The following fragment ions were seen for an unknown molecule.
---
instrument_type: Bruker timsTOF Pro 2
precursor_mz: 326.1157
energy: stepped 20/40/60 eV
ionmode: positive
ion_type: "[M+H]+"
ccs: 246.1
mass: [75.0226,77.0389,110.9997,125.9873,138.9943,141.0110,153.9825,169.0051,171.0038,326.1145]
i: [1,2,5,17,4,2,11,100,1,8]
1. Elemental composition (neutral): C16H20ClNO4
2. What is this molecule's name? 2-chloro-N-[(1R,3R)-3-hydroxy-7-oxaspiro[3.5]nonan-1-yl]-6-methoxybenzamide
3. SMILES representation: COc1cccc(Cl)c1C(=O)NC1CC(O)C12CCOCC2
